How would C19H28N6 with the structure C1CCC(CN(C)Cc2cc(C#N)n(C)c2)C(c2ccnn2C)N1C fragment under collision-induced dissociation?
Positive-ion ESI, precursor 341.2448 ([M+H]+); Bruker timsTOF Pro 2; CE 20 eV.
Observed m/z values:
119.0610 999
162.1031 698
192.1502 41
298.2035 91
341.2457 259
